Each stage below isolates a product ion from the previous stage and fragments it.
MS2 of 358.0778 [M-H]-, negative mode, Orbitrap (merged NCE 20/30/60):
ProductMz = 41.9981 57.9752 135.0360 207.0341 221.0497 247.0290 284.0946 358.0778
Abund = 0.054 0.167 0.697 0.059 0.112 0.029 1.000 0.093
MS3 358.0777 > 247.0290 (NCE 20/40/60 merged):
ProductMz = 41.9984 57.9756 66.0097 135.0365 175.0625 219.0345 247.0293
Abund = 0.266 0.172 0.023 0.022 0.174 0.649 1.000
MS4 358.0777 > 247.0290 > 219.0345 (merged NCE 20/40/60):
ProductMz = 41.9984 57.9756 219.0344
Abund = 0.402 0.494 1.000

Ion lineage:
C16H13FN5O2S- -(C6H6FN)-> C10H7N4O2S- -(CO)-> C9H7N4OS-
1. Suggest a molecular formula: C16H14FN5O2S
2. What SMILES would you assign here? Cc1nc2nc(SCC(=O)Nc3ccc(F)cc3)[nH]c(=O)c2nc1C
